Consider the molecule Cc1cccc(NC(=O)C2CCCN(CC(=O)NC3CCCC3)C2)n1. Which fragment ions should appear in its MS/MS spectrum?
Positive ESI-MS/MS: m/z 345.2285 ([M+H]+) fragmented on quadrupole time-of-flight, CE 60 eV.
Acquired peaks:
strong, 30-100% | 121.0771 [C7H9N2+]	124.0767 [C7H10NO+]
medium, 5-30% | 92.0506 [C6H6N+]	94.0662 [C6H8N+]	96.0819 [C6H10N+]	109.0771 [C6H9N2+]	135.0564 [C7H7N2O+]	147.0923 [C9H11N2+]
